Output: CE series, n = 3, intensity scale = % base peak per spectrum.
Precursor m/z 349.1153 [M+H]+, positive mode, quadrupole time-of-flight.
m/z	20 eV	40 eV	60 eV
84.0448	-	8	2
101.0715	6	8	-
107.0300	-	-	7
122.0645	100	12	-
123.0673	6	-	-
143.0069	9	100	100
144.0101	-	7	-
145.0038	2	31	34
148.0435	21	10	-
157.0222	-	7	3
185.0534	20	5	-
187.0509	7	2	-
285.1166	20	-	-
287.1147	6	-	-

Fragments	285.1166 C14H19ClFN2O+; 185.0534 C10H11ClF+; 148.0435 C5H10NO2S+; 122.0645 C4H12NOS+
Formula	C15H22ClFN2O2S
Smiles	CC(C)C(NC(=O)NCC(C)S(C)=O)c1ccc(Cl)cc1F
Name	1-[1-(4-chloro-2-fluorophenyl)-2-methylpropyl]-3-(2-methanesulfinylpropyl)urea
